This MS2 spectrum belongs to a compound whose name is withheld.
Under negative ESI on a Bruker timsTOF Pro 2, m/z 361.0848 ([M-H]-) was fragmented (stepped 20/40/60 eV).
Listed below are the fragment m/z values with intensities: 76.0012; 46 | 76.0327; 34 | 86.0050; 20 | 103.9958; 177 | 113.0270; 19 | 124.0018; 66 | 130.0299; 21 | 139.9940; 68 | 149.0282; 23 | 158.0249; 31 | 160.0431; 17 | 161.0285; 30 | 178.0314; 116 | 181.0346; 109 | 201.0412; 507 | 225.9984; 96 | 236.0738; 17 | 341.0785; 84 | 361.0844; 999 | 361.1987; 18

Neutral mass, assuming [M-H]-: 361.0848 + 1.0073 = 362.0921 Da.
130 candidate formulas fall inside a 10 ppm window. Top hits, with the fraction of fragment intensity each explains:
C14H16F2N2O7 -1.3 ppm, 100%
C15H17F3N2O3S +2.4 ppm, 100%
C10H13ClF2N10O -2.7 ppm, 100%
Explained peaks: C15H17F3N2O3S ties C14H16F2N2O7. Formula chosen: C15H17F3N2O3S (+2.4 ppm, RDBE 7).
Sub-formulas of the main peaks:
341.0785 C15H15F2N2O3S-, loss of hydrogen fluoride (FH)
225.9984 C9H5FNO3S-, loss of C6H11F2N
139.9940 C6H4O2S-, loss of C9H12F3N2O
124.0018 C3HF3NO-, loss of C12H15NO2S
103.9958 C3F2NO-, loss of C12H16FNO2S
76.0012 C2F2N-, loss of C13H16FNO3S
Product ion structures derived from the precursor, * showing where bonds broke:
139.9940 *c1ccc(S(*)(=O)=O)cc1
124.0018 *C(=O)NCC(F)(F)F
Best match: 4-[cyclopropyl(prop-2-en-1-yl)sulfamoyl]-N-(2,2,2-trifluoroethyl)benzamide (C15H17F3N2O3S), SMILES C=CCN(C1CC1)S(=O)(=O)c1ccc(C(=O)NCC(F)(F)F)cc1
